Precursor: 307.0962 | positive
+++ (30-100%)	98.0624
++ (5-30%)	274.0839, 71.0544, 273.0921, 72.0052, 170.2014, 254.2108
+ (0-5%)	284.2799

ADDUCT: [M+H]+
CANDIDATE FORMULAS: C9H12F2N6O4 (+0.4 ppm), C14H15ClN4O2 (+1.9 ppm), C9H20F2N2O3S2 (+1.9 ppm), C12H16F6S (+4.0 ppm), C8H16F2N2O8 (+4.7 ppm); 66 CHNOPSFCl formulas within 10 ppm
FORMULA: C14H15ClN4O2
SMILES: NC(=O)C1CCN(Cc2nnc(-c3ccc(Cl)cc3)o2)C1
NAME: 1-{[5-(4-chlorophenyl)-1,3,4-oxadiazol-2-yl]methyl}pyrrolidine-3-carboxamide
INSTRUMENT: Bruker timsTOF Pro 2
COLLISION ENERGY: 60 eV
CCS: 245.5
